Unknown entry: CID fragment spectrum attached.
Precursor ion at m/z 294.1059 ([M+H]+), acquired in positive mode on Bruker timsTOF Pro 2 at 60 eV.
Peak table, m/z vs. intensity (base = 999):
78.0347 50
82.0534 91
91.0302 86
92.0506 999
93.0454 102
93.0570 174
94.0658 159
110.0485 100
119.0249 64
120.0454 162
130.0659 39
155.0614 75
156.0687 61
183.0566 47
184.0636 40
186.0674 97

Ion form [M+H]+; neutral M computed as 294.1059 - 1.0073 = 293.0986.
Mass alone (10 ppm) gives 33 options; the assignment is C14H13F2N3O2, error +3.5 ppm, RDBE 9.
Breaking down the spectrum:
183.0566 C8H8FN2O2+, loss of C6H6FN
155.0614 C7H8FN2O+, loss of C7H6FNO
82.0534 C4H6N2+, loss of C10H8F2NO2
Verdict: C(=O)(Nc1cccc(OCC(F)F)n1)c1cccnc1C (formula C14H13F2N3O2).
